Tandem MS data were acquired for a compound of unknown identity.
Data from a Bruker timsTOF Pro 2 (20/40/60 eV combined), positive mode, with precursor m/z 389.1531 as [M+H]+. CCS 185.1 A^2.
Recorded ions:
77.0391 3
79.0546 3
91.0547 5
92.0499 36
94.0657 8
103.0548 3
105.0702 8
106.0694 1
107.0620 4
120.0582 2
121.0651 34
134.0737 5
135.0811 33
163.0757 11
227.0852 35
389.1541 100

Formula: C20H24N2O4S
Smiles: O=S1(=O)CCC(N(Cc2cccnc2)C(=O)CCc2cccc(OC)c2)C1
